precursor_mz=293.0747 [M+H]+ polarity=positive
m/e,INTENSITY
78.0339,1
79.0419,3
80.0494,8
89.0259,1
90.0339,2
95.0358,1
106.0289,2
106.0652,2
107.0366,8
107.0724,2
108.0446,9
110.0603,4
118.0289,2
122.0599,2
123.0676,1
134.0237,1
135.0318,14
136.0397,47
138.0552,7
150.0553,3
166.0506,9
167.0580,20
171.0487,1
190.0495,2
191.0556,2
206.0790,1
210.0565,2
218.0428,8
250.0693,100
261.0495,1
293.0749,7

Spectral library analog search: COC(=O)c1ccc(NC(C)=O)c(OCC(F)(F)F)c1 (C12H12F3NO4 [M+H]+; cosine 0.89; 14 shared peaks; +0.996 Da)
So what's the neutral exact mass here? 292.0671
What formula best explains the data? C11H11F3N2O4
Neutral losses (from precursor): CHNO (isocyanic acid) to 250.0693
Putative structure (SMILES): COC(=O)c1ccc(NC(N)=O)c(OCC(F)(F)F)c1
Known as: methyl 4-(carbamoylamino)-3-(2,2,2-trifluoroethoxy)benzoate
Which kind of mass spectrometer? Bruker timsTOF Pro 2
Energy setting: stepped 20/40/60 eV
CCS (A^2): 162.7
